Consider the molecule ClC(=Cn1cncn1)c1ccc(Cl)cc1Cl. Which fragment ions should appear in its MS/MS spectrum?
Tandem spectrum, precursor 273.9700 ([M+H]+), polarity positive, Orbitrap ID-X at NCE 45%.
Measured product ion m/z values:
70.040 (0.793) C2H4N3+
169.969 (1.000) C8H4Cl2+
183.972 (0.152)
204.033 (0.120) C10H7ClN3+
204.938 (0.539) C8H4Cl3+
237.994 (0.241) C10H6Cl2N3+
273.971 (0.210) C10H7Cl3N3+
